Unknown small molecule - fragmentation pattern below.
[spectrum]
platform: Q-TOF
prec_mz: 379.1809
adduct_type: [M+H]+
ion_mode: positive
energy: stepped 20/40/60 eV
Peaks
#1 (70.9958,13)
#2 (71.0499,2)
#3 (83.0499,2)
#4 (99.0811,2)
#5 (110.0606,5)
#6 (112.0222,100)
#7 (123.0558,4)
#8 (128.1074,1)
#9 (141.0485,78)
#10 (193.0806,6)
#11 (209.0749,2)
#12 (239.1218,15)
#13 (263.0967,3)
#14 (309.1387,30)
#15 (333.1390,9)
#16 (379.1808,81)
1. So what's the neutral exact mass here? 378.1726
2. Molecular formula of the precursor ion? C18H27N4O3S+
3. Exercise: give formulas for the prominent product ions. 333.1390 C16H21N4O2S+; 309.1387 C14H21N4O2S+; 263.0967 C12H15N4OS+; 239.1218 C12H19N2OS+; 193.0806 C10H13N2S+; 141.0485 C6H9N2S+; 123.0558 C6H7N2O+; 112.0222 C5H6NS+
4. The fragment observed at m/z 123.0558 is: C6H7N2O+
5. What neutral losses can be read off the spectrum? C2H6O (ethanol) to 333.1390
6. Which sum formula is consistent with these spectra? C18H26N4O3S
7. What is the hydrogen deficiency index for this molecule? 8
8. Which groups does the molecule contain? tertiary amine; piperidine; thiazole
9. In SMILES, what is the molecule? CCOC1(c2nc(C3CCCO3)no2)CCN(Cc2csc(C)n2)CC1
